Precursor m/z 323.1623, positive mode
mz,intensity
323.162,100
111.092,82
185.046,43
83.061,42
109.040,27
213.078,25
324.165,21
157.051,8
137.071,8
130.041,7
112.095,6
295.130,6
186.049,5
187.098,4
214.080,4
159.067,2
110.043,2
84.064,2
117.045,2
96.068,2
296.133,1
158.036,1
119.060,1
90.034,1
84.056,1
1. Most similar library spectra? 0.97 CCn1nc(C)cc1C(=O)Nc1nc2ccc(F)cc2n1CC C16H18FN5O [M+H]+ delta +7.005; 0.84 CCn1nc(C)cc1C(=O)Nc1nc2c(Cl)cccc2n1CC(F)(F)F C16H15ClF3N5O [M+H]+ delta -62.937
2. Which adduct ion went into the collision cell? [M+H]+
3. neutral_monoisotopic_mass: 322.1542
4. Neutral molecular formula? C17H18N6O
5. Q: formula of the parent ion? C17H19N6O+
6. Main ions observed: 185.046 C9H5N4O+; 111.092 C6H11N2+; 83.061 C4H7N2+
7. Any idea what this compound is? N-(5-cyano-1-ethyl-1H-1,3-benzodiazol-2-yl)-1-ethyl-3-methyl-1H-pyrazole-5-carboxamide
8. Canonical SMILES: CCn1nc(C)cc1C(=O)Nc1nc2cc(C#N)ccc2n1CC
9. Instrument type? Bruker timsTOF Pro 2
10. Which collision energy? 20/40/60 eV combined
11. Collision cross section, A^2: 186.1
